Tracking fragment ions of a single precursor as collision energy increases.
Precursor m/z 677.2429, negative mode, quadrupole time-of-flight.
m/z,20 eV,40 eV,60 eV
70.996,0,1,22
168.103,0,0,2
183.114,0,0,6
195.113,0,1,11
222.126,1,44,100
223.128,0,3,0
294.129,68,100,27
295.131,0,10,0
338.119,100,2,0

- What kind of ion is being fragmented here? [2M-H]-
- Major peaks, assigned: 195.113 C10H15N2O2-
- What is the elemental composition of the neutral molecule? C15H21N3O4S
- Proposed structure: Cc1nc(CNC(=O)C2CC(=O)N(CC(C)C)C2)sc1C(=O)O
- Molecule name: 4-methyl-2-({[1-(2-methylpropyl)-5-oxopyrrolidin-3-yl]formamido}methyl)-1,3-thiazole-5-carboxylic acid
